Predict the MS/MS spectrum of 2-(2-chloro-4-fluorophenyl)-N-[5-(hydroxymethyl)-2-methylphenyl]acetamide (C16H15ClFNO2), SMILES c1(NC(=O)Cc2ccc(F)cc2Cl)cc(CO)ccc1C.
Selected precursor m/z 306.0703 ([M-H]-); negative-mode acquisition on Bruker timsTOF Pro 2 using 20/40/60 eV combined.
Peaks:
Mz=118.0661; h=74; ann=C8H8N-
Mz=132.0454; h=448; ann=C8H6NO-
Mz=134.0608; h=27; ann=C8H8NO-
Mz=143.0072; h=999; ann=C7H5ClF-
Mz=162.0561; h=425; ann=C9H8NO2-
Mz=270.0941; h=64; ann=C16H13FNO2-
Mz=306.0710; h=134; ann=C16H14ClFNO2-
